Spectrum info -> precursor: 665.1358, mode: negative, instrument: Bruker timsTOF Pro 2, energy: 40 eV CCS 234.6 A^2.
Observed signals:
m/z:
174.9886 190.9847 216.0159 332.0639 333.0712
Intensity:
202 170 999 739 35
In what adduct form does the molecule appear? [2M-H]-
Monoisotopic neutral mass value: 333.0705
Any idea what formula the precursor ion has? C26H37N2O10S4-
Which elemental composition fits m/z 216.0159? C8H10NO2S2-
From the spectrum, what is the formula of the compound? C13H19NO5S2
Predicted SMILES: C1(C(=O)O)COC(C)(C)CN1S(=O)(=O)c1sc(C)cc1C
